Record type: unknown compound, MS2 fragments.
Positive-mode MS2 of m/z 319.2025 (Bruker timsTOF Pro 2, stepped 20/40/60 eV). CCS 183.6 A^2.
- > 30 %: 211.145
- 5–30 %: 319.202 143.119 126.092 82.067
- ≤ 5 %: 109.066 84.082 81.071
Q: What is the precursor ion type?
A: [M+H]+
Q: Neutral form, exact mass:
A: 318.1943
Q: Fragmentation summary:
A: 211.145 C11H19N2O2+; 143.119 C7H15N2O+; 126.092 C7H12NO+; 82.067 C5H8N+
Q: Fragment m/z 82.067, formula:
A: C5H8N+
Q: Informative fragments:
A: 84.082 = tetrahydropyridinium (piperidine type)
Q: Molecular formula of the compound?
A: C18H26N2O3
Q: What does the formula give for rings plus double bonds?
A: 7
Q: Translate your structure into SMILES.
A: C1CC(CC(N)=O)CCN1C(=O)CCCOc1cccc(C)c1
Q: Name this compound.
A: 2-{1-[4-(3-methylphenoxy)butanoyl]piperidin-4-yl}acetamide
